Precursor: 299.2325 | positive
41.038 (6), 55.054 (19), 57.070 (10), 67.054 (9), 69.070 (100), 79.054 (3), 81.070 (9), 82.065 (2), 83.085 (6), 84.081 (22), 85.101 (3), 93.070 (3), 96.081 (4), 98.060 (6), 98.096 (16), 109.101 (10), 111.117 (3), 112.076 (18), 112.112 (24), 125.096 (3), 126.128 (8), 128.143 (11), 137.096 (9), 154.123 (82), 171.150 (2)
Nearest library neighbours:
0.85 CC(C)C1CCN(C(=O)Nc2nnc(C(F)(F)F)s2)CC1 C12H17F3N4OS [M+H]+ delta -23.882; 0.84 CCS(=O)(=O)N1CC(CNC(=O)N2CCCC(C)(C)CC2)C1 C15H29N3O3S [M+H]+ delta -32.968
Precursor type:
[M+H]+
Possible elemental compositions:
C16H30N2O3 (-1.4 ppm), C9H27FN8O2 (+3.8 ppm)
Which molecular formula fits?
C16H30N2O3
Which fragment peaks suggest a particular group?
57.070 = butyl cation
Resolved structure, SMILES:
C1(O)(CCNC(=O)N2CCCC(C)(C)CC2)CCOCC1
Instrument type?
Orbitrap ID-X
Energy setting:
60% (normalized)
